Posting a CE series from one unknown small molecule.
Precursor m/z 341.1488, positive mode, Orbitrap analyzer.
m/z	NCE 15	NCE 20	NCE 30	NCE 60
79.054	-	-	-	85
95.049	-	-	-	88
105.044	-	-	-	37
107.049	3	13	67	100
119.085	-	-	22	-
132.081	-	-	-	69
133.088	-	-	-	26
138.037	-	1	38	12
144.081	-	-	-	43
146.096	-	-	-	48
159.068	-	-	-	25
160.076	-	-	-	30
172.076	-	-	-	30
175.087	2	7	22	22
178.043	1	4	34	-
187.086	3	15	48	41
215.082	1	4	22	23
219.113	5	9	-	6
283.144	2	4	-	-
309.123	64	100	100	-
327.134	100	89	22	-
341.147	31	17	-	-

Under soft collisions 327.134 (C18H19N2O4+) leads; under hard collisions 107.049 (C7H7O+) leads.
Selected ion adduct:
[M+H]+
Give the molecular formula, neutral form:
C19H20N2O4
Annotation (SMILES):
COC(=O)N1CCc2ccc(NC(=O)COc3ccccc3)cc2C1
